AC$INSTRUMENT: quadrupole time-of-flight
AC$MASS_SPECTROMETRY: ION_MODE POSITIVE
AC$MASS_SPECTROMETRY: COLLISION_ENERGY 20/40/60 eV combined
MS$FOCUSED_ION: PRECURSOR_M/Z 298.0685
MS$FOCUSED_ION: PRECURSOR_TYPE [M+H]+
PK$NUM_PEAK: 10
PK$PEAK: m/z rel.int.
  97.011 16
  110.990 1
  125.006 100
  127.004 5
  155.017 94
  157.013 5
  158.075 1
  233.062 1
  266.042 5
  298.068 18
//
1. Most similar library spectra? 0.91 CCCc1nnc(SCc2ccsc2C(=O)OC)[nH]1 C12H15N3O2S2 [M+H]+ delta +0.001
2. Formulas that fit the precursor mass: C11H15Cl2F2N3 (+0.4 ppm), C12H15N3O2S2 (+2.2 ppm), C9H8FN7O4 (-3.2 ppm); 52 CHNOPSFCl formulas within 10 ppm
3. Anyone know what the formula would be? C12H15N3O2S2
4. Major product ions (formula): 155.017 C7H7O2S+; 125.006 C6H5OS+; 97.011 C5H5S+
5. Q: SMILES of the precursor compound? CCc1nnc(SCc2ccsc2C(=O)OC)n1C
